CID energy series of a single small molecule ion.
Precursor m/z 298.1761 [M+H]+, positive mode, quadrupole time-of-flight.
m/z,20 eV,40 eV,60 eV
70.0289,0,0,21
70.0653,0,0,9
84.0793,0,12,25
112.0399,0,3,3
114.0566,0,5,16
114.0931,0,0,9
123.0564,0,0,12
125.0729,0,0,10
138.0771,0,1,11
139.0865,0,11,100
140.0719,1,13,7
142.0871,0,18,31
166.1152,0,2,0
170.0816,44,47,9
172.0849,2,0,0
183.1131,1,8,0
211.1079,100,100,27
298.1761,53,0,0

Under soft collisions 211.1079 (C10H15N2O3+) leads; under hard collisions 139.0865 (C7H11N2O+) leads.
- Annotated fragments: 211.1079 C10H15N2O3+; 170.0816 C8H12NO3+; 142.0871 C7H12NO2+; 140.0719 C7H10NO2+; 139.0865 C7H11N2O+; 123.0564 C6H7N2O+; 114.0566 C5H8NO2+; 84.0793 C5H10N+
- Composition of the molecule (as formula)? C14H23N3O4
- Report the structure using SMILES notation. CC1C(=O)NCCCN1C(=O)CCC(=O)N1CCOCC1
